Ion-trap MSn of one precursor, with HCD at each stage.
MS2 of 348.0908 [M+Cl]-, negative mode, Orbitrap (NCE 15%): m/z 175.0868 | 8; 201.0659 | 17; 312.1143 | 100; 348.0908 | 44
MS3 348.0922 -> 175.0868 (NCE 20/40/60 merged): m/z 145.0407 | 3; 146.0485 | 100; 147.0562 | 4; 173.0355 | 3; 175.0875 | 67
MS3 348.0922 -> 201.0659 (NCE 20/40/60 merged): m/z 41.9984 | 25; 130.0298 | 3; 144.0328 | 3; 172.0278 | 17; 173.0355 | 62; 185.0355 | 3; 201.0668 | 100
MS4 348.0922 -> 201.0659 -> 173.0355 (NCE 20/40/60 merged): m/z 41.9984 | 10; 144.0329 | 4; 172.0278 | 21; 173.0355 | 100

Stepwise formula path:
C17H16ClFN3O2- -(C7H5ClFNO)-> C10H11N2O-
C17H16ClFN3O2- -(C6H7ClFN)-> C11H9N2O2- -(C2H4)-> C9H5N2O2-
Q: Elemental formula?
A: C17H16FN3O2
Q: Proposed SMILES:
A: CCN1C(=O)Cc2cc(NC(=O)Nc3ccc(F)cc3)ccc21
